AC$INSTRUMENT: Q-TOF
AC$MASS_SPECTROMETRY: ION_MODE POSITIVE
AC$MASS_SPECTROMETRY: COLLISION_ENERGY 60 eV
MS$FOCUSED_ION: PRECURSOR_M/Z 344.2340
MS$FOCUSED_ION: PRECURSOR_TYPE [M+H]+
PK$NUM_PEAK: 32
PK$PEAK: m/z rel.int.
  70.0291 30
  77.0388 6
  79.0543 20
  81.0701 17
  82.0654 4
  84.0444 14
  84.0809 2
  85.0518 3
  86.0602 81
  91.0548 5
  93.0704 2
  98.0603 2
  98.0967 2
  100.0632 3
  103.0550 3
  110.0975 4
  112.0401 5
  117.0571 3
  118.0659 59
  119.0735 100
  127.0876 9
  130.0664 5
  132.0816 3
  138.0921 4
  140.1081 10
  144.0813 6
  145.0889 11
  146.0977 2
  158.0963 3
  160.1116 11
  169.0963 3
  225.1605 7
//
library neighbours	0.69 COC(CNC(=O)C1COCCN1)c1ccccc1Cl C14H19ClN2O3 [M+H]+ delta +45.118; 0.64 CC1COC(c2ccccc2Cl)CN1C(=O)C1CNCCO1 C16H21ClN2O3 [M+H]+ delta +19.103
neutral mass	343.2260
formula	C20H29N3O2
groups	aniline nitrogen, urea, benzene ring, morpholine
smiles	O1CCN(C(=O)NCC(C)N2CCc3ccccc32)C(CC2CC2)C1
